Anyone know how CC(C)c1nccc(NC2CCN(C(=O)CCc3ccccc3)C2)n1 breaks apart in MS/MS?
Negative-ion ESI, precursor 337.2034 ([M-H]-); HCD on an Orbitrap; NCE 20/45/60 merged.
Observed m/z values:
(67.0297) 23
(135.0919) 29
(136.0876) 616
(150.1031) 45
(162.1033) 75
(176.1189) 28
(177.1144) 58
(203.1298) 112
(205.1456) 838
(337.2030) 1000
